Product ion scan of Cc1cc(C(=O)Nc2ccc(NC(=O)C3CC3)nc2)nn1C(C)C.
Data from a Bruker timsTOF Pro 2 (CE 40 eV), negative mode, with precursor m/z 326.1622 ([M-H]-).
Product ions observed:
> 30 %: 202.063, 81.045
5–30 %: 134.035, 92.032
